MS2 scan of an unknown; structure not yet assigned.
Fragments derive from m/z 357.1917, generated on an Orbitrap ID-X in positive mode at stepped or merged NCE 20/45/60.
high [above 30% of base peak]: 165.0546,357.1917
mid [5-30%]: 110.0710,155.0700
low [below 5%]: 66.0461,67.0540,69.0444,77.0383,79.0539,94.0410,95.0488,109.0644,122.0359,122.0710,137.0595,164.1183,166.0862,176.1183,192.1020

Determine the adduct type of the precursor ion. [M+H]+. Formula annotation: C19H24N4O3. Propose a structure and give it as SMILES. c1(NC2CCN(C(=O)c3ccc(OC)c(OC)c3)CC2)ccnc(C)n1.
